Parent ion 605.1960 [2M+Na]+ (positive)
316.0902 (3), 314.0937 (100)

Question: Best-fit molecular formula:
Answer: C14H17N3O2S
Question: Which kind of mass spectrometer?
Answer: Bruker timsTOF Pro 2
Question: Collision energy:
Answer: 20 eV
Question: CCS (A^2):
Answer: 227.3
